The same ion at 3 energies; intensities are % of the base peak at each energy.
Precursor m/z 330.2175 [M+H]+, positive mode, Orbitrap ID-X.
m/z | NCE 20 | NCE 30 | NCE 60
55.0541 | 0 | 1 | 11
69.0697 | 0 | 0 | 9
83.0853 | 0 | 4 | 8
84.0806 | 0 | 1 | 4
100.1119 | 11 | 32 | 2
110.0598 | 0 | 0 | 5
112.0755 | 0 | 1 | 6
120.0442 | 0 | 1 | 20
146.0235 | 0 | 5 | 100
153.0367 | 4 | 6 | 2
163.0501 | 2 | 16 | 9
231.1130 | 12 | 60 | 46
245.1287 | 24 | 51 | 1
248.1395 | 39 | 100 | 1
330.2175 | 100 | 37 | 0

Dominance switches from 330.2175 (C19H28N3O2+) to 146.0235 (C8H4NO2+) across the collision energy range.
Q: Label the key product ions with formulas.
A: 248.1395 C13H18N3O2+, 245.1287 C14H17N2O2+, 231.1130 C13H15N2O2+, 163.0501 C8H7N2O2+, 146.0235 C8H4NO2+, 120.0442 C7H6NO+, 100.1119 C6H14N+, 55.0541 C4H7+
Q: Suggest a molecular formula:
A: C19H27N3O2
Q: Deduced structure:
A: O=C(Nc1cccc(C(=O)N2CCCCC2)c1)NC1CCCCC1
Q: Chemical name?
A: N-cyclohexyl-N'-[3-(1-piperidinylcarbonyl)phenyl]urea
